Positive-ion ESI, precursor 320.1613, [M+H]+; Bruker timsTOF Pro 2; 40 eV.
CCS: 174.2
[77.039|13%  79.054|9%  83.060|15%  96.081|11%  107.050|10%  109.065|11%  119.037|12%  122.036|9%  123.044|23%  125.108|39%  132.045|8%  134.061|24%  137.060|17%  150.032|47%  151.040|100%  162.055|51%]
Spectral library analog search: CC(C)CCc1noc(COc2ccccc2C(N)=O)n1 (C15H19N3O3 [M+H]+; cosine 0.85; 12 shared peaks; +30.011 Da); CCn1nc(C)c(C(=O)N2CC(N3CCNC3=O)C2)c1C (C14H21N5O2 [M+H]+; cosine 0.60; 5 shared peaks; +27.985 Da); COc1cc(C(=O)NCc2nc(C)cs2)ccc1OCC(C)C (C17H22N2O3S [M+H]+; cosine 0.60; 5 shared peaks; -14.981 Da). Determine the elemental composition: C16H21N3O4. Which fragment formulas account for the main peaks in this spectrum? 162.055 C9H8NO2+; 151.040 C8H7O3+; 125.108 C7H13N2+. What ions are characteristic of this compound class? 77.039 = phenyl. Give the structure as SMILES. COc1ccc(OCc2nc(CCC(C)C)no2)c(C(N)=O)c1.
